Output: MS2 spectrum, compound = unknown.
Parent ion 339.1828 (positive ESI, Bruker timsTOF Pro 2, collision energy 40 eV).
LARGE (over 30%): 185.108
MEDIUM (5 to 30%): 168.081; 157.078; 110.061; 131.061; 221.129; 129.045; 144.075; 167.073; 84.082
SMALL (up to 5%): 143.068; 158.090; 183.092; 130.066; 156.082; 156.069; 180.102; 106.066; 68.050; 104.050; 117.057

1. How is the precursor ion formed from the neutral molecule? [M+H]+
2. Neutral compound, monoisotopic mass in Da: 338.1743
3. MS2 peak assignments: 185.108 C12H13N2+, 168.081 C12H10N+, 157.078 C10H9N2+, 131.061 C8H7N2+, 110.061 C6H8NO+
4. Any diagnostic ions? 84.082 = tetrahydropyridinium (piperidine type)
5. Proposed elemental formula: C19H22N4O2
6. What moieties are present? amide; aniline nitrogen; nitrile; benzene ring; piperidine
7. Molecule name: N-[1-(2-cyanophenyl)piperidin-3-yl]-2-(3,5-dimethyl-1,2-oxazol-4-yl)acetamide
8. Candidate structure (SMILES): Cc1noc(C)c1CC(=O)NC1CCCN(c2ccccc2C#N)C1
